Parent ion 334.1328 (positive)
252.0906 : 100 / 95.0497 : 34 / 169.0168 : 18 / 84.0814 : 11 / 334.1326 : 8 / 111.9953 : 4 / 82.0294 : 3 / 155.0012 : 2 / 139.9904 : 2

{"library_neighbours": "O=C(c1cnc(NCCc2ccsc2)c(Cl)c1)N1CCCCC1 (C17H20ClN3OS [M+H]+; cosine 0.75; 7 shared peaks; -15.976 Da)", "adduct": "[M+H]+", "formula": "C17H20ClN3O2", "fragments": "252.0906 C12H15ClN3O+, 169.0168 C7H6ClN2O+, 111.9953 C5H3ClN+, 95.0497 C6H7O+, 84.0814 C5H10N+", "name": "3-chloro-N-[(3-methylfuran-2-yl)methyl]-5-(piperidine-1-carbonyl)pyridin-2-amine", "smiles": "Cc1ccoc1CNc1ncc(C(=O)N2CCCCC2)cc1Cl", "instrument": "Bruker timsTOF Pro 2", "collision_energy": "stepped 20/40/60 eV", "ccs": "183.8"}
